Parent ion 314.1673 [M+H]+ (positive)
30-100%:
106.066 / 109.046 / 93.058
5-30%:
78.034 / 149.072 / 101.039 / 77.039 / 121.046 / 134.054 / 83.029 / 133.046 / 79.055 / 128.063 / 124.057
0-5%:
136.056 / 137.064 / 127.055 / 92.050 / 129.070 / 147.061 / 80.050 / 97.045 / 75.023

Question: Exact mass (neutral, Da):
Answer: 313.1590
Question: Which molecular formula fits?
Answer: C18H20FN3O
Question: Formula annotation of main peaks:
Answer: 149.072 C8H9N2O+; 109.046 C7H6F+; 78.034 C5H4N+
Question: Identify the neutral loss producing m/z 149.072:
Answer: C10H12FN
Question: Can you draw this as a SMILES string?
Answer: O=C(NCCc1cccnc1)NCC1(c2cccc(F)c2)CC1
Question: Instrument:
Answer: Bruker timsTOF Pro 2
Question: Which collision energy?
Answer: 60 eV
Question: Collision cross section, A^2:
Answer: 167.0
